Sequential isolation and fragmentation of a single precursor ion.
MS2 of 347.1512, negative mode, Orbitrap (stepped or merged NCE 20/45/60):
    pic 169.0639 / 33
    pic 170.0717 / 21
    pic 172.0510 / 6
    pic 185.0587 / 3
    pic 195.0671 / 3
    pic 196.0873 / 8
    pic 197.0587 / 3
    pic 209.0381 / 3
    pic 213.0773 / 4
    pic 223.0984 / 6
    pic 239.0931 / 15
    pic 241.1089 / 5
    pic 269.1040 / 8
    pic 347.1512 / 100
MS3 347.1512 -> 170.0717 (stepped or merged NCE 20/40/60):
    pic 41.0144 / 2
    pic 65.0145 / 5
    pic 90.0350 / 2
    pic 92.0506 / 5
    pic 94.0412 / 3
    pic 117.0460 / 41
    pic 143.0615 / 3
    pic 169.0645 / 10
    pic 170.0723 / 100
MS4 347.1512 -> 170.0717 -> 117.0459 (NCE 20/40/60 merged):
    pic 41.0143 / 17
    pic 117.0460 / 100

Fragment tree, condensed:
C20H19N4O2- -(C10H11NO2)-> C10H8N3- -(C3H3N)-> C7H5N2-
Precursor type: [M-H]-. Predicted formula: C20H20N4O2. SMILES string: CC(NC(=O)c1ccc(Nc2ncccn2)cc1)C(O)c1ccccc1.
